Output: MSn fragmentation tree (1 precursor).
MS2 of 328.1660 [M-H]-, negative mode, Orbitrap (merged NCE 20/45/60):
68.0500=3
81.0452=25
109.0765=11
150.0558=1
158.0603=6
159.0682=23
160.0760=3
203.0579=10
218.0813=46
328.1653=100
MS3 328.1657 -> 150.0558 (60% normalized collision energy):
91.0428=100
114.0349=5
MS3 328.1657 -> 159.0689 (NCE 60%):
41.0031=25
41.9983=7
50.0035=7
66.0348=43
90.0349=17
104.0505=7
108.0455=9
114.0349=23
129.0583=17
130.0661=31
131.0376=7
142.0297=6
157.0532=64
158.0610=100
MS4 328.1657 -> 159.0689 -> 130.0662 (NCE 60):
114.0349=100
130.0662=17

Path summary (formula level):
C18H22N3O3- -(C10H14N2O)-> C8H8NO2-
C18H22N3O3- -(C8H13N2O2)-> C10H9NO- -(CHO)-> C9H8N-
1. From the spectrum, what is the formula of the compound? C18H23N3O3
2. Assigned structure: CCn1cc(C2C(C(=O)OC)=C(C)NC3=C2C(=O)CCC3)c(C)n1
3. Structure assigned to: methyl 4-(1-ethyl-3-methyl-1H-pyrazol-4-yl)-2-methyl-5-oxo-1,4,5,6,7,8-hexahydro-3-quinolinecarboxylate
